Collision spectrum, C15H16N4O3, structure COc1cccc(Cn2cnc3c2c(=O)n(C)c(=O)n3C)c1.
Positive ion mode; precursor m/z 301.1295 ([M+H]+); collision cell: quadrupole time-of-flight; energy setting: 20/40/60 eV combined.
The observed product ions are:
{"ions": [[65.0386, 24, "C5H5+"], [77.0390, 68, "C6H5+"], [78.0461, 56, "C6H6+"], [91.0548, 248, "C7H7+"], [106.0411, 22], [121.0653, 999, "C8H9O+"], [301.1306, 174, "C15H17N4O3+"]]}
